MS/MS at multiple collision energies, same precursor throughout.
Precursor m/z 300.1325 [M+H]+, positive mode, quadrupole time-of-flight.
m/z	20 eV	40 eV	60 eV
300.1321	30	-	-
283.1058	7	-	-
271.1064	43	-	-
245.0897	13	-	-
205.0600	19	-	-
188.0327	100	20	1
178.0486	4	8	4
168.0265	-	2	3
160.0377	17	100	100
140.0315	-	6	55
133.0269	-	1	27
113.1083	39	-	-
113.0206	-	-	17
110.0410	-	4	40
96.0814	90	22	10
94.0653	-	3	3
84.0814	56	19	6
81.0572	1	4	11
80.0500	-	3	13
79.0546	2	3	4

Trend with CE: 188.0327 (C8H5F3NO+) dominant early, 160.0377 (C7H5F3N+) dominant late.
{"fragments": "271.1064 C13H14F3N2O+; 245.0897 C11H12F3N2O+; 205.0600 C8H8F3N2O+; 188.0327 C8H5F3NO+; 160.0377 C7H5F3N+; 113.1083 C6H13N2+; 96.0814 C6H10N+; 84.0814 C5H10N+", "formula": "C14H16F3N3O", "name": "N-{1-aminospiro[2.3]hexan-5-yl}-2-[6-(trifluoromethyl)pyridin-2-yl]acetamide", "smiles": "NC1CC12CC(NC(=O)Cc1cccc(C(F)(F)F)n1)C2"}
